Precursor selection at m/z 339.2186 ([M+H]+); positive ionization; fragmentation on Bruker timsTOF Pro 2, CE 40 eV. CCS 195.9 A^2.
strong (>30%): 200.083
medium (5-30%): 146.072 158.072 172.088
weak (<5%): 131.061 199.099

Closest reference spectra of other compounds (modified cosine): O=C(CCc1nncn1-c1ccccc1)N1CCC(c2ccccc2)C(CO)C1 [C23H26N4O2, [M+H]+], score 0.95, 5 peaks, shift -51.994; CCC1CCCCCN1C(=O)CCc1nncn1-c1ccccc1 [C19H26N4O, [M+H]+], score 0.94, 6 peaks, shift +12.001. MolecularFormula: C20H26N4O. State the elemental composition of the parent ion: C20H27N4O+. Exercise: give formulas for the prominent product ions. 200.083 C11H10N3O+, 172.088 C10H10N3+, 158.072 C9H8N3+. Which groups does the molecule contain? amide, benzene ring. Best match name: N-(2-cyclohexylcyclopropyl)-3-(4-phenyl-4H-1,2,4-triazol-3-yl)propanamide. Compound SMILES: O=C(CCc1nncn1-c1ccccc1)NC1CC1C1CCCCC1.
